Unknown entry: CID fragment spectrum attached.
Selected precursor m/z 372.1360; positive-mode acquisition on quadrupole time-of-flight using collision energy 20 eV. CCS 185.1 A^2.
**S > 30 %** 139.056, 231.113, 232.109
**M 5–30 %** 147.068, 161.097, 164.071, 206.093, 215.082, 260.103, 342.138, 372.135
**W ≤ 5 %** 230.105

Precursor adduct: [M+H]+. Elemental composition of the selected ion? C19H19FN3O4+. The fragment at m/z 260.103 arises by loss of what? C6H5FO. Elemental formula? C19H18FN3O4. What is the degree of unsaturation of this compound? 12. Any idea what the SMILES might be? c1cc(OCC)ccc1-c1nonc1NC(=O)C(C)Oc1ccccc1F.
